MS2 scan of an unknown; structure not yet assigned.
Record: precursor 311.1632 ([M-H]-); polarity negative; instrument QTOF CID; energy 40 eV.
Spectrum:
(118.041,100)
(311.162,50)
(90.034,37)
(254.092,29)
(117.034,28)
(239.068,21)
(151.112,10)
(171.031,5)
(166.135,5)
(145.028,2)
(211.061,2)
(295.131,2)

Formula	C16H20N6O
Groups	amide; benzene ring; pyrazole
Smiles	Cn1nc(CC(C)(C)C)cc1NC(=O)c1ccc2[nH]nnc2c1
